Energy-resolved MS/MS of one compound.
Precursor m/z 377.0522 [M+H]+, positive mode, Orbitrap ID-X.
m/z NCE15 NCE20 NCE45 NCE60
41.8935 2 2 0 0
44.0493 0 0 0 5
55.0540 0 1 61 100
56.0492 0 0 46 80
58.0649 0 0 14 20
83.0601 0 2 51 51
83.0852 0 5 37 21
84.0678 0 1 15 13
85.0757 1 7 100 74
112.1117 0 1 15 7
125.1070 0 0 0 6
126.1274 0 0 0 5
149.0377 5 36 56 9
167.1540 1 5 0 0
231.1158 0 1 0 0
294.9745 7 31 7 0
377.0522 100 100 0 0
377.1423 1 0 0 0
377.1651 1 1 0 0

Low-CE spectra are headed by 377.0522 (C14H22BrN2O3S+); high-CE spectra are headed by 55.0540 (C4H7+).
Key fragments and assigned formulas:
294.9745 C8H12BrN2O3S+; 149.0377 C4H9N2O2S+; 112.1117 C7H14N+; 85.0757 C4H9N2+; 84.0678 C4H8N2+; 83.0852 C6H11+; 83.0601 C4H7N2+; 58.0649 C3H8N+
Identify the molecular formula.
C14H21BrN2O3S
Output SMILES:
C1CN(C2CCCCC2)CCN1S(=O)(=O)c1ccc(Br)o1
